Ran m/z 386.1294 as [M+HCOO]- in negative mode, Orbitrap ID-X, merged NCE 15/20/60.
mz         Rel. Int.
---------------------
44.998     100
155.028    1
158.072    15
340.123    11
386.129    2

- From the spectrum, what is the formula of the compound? C17H19N5OS
- Main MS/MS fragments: 340.123 C17H18N5OS-
- Characteristic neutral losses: CH2O2 (formic acid from the adduct) to 340.123
- How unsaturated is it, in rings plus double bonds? 11
- SMILES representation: c1cncc(-c2cc(C)n(CCNC(=O)NCc3cccs3)n2)c1
